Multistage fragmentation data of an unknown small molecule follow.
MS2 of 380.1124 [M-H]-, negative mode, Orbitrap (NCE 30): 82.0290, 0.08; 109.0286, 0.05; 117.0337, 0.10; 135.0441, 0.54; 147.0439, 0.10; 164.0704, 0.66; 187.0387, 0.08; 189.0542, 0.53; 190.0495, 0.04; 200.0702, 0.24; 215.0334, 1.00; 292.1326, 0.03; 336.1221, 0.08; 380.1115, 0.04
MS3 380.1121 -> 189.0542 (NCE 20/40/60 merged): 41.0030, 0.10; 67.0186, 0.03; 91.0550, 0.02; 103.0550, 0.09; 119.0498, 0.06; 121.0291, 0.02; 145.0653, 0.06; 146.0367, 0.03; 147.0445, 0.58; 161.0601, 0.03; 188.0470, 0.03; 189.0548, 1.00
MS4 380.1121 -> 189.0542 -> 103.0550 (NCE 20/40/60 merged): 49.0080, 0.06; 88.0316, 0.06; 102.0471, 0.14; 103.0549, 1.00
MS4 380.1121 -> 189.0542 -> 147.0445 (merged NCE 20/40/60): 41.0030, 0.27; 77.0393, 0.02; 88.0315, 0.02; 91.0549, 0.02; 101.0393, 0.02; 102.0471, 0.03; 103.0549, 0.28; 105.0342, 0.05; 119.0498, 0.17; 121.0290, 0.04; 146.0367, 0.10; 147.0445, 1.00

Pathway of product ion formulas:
C21H18NO6- -(C10H9NO3)-> C11H9O3- -(C3H2O3)-> C8H7-
C21H18NO6- -(C10H9NO3)-> C11H9O3- -(C2H2O)-> C9H7O2-
- Candidate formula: C21H19NO6
- Identify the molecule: EiM07-28439
- Candidate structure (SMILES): Cc1c(CC(=O)NC(Cc2ccccc2)C(=O)O)c(=O)oc2cc(O)ccc12
